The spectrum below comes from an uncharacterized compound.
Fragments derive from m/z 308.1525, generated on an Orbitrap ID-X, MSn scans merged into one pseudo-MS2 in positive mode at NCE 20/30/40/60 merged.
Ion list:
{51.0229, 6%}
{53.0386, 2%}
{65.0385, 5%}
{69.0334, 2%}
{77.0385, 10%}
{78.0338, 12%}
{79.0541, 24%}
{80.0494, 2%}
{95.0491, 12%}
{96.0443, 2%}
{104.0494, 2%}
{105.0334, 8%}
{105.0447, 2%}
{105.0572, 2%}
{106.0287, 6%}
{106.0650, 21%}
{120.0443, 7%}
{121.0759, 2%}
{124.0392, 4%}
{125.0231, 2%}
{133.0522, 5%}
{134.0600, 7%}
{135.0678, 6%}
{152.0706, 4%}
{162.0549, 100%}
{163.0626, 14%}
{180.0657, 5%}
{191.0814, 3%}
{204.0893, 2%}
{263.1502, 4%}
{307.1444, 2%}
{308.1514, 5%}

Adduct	[M]+
Formula	C19H20N2O2
Smiles	O=C(c1cccc2c1OCCN2)N1CCC(c2ccccc2)C1
